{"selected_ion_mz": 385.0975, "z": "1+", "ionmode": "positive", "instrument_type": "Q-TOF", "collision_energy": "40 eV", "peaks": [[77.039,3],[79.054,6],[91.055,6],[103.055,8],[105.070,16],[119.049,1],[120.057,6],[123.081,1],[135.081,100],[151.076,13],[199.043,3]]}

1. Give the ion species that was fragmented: [M+H]+
2. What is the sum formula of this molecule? C18H16N4O4S
3. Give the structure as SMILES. c1(NS(=O)(=O)c2cc(C)c(OC)cc2C)nnc(-c2cccc(C#N)c2)o1
